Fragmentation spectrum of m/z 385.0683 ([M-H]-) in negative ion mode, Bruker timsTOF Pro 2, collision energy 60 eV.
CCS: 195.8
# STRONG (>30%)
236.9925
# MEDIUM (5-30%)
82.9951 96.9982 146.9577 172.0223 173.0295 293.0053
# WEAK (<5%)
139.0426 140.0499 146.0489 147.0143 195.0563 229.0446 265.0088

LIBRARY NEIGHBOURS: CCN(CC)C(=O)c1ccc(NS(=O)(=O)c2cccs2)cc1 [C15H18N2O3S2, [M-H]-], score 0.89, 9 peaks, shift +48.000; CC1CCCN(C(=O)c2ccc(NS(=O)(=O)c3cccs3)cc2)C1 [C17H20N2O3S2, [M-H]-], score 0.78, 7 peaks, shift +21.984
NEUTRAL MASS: 386.0759
FORMULA: C19H18N2O3S2
FRAGMENTS: 236.9925 C10H7NO2S2-, 146.9577 C4H3O2S2-, 82.9951 C4H3S-
GROUPS: amide; aniline nitrogen; sulfonamide; benzene ring; thiophene
SMILES: CN(Cc1ccccc1)C(=O)c1ccc(NS(=O)(=O)c2cccs2)cc1
